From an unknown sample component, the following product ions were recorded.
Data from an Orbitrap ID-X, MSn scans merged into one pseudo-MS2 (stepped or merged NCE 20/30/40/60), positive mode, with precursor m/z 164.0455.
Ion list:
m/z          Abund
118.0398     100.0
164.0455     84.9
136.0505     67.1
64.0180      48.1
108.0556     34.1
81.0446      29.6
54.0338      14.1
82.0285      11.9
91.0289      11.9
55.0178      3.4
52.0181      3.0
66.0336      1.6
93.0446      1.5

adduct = [M+H]+
neutral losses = CO (carbon monoxide) to 136.0505; CH2O2 (formic acid (or H2O + CO)) to 118.0398
formula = C7H5N3O2
name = 7H-PYRROLO[2,3-D]PYRIMIDINE-4-CARBOXYLIC ACID
smiles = c12cc[nH]c1ncnc2C(=O)O
